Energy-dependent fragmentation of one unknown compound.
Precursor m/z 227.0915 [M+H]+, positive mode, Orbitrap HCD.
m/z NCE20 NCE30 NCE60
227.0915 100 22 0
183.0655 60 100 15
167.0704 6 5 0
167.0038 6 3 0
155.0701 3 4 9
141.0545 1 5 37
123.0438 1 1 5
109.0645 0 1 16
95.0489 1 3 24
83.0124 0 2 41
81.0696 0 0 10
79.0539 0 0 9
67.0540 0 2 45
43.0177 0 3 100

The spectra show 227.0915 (C11H15O5+) as the strongest signal at low energy, with 43.0177 (C2H3O+) taking its place at high energy.
fragments: 183.0655 C9H11O4+, 141.0545 C7H9O3+, 109.0645 C7H9O+, 95.0489 C6H7O+, 83.0124 C4H3O2+, 67.0540 C5H7+, 43.0177 C2H3O+
formula: C11H14O5
class: Pyranones and derivatives
smiles: Cc1c(O)c2c(oc1=O)C(C)(O)C(C)OC2
